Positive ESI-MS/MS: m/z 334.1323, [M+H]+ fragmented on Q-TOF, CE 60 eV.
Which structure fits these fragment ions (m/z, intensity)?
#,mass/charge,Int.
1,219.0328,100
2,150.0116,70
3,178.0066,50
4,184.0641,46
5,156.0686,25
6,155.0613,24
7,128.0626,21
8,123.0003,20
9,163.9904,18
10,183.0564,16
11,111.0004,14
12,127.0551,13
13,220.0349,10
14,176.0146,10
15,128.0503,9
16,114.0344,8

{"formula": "C17H20ClN3O2", "name": "3-(2-chlorophenyl)-N-(1-cyclopropyl-2-methoxyethyl)-1-methyl-1H-pyrazole-4-carboxamide", "smiles": "COCC(NC(=O)c1cn(C)nc1-c1ccccc1Cl)C1CC1"}
